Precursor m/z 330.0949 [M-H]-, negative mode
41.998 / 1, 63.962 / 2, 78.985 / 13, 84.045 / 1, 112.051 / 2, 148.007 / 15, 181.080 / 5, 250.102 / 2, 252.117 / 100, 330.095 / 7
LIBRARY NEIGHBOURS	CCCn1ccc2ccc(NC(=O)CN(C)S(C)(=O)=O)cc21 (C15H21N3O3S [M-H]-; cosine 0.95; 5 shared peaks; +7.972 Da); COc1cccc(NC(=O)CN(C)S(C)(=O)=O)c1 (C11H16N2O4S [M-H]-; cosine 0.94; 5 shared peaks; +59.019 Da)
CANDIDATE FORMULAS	C10H17ClF3N5O2 (-0.3 ppm), C13H21N3O3S2 (-0.8 ppm), C21H17NOS (-2.7 ppm); 33 CHNOPSFCl formulas within 5 ppm
FORMULA	C13H21N3O3S2
PRECURSOR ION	C13H20N3O3S2-
SMILES	CCC1CCc2nc(NC(=O)CN(C)S(C)(=O)=O)sc2C1
INSTRUMENT	Orbitrap ID-X
COLLISION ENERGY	30% (normalized)
